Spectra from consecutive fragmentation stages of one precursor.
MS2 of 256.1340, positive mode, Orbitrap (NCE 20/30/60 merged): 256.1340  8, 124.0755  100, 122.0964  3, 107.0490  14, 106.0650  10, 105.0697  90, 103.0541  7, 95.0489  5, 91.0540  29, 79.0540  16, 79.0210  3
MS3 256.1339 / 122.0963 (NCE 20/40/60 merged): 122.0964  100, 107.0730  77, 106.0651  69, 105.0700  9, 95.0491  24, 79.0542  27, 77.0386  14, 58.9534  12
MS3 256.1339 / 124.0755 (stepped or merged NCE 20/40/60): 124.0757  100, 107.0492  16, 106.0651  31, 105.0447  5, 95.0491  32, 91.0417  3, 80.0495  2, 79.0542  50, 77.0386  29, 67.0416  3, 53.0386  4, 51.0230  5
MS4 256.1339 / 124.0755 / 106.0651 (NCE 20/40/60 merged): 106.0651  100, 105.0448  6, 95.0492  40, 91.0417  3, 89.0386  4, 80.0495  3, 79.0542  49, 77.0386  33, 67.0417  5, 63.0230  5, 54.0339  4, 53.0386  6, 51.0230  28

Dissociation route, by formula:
C16H18NO2+, minus C8H6O2 gives C8H12N+
C16H18NO2+, minus C9H8O gives C7H10NO+, minus H2O gives C7H8N+
1. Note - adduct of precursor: [M+H]+
2. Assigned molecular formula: C16H17NO2
3. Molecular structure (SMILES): Cc1ccc(O)c(NC(=O)CCc2ccccc2)c1
